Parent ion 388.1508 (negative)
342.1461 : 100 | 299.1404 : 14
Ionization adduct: [M+HCOO]-
Formula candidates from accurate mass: C15H25ClF3NO2 (0.0 ppm), C18H21N3O4 (-1.8 ppm), C13H30ClN3OS2 (+2.1 ppm), C10H23ClFN7O3 (-2.6 ppm), C11H26FN5O2S2 (+4.1 ppm); 24 CHNOPSFCl formulas within 5 ppm
What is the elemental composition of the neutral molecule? C18H21N3O4
For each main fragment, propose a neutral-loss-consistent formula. 342.1461 C18H20N3O4-
Propose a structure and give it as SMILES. O=C(NCc1cn(CCO)c(=O)[nH]c1=O)c1ccc2c(c1)CCCC2
Instrument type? Orbitrap ID-X
Energy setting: NCE 15
